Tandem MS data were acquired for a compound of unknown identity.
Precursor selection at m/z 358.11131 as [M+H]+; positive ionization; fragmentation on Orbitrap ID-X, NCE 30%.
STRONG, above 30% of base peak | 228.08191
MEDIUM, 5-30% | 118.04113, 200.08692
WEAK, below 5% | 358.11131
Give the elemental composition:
C19H17ClFN3O
Predicted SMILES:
Cc1nn(Cc2ccc(C(=O)Nc3ccccc3F)cc2)c(C)c1Cl
